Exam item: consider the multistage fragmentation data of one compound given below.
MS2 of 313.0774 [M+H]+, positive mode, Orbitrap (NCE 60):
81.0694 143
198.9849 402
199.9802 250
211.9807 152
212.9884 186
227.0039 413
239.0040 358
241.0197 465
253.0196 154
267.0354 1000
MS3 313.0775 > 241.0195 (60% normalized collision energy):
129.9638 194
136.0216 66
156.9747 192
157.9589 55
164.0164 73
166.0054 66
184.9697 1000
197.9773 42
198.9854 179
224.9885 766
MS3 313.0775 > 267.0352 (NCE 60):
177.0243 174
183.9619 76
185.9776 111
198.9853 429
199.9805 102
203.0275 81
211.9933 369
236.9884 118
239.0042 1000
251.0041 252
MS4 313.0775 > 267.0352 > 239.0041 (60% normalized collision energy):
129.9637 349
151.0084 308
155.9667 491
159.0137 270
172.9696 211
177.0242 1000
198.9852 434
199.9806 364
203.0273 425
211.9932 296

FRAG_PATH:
C14H18ClN2O2S+ -(C4H8O)-> C10H10ClN2OS+
C14H18ClN2O2S+ -(C2H6O)-> C12H12ClN2OS+ -(C2H4)-> C10H8ClN2OS+
1. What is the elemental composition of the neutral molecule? C14H17ClN2O2S
2. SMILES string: COc1ccc(Cl)c2sc(N3CCCC(CO)C3)nc12
